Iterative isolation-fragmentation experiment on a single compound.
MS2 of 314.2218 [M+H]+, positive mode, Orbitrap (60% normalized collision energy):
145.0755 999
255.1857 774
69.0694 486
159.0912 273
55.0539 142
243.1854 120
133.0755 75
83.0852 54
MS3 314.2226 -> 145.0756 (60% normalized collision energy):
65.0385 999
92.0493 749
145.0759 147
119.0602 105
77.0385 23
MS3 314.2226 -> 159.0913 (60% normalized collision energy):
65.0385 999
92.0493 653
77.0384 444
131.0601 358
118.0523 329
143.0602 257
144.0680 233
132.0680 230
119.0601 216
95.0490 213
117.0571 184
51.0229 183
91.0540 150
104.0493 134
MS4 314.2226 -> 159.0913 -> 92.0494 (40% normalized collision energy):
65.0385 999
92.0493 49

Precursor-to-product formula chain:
C19H28N3O+ -(C10H19NO)-> C9H9N2+
C19H28N3O+ -(C9H17NO)-> C10H11N2+
Q: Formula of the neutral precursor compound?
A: C19H27N3O
Q: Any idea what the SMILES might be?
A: CC(=O)NCCc1nc2ccccc2n1CCC1CCCCC1
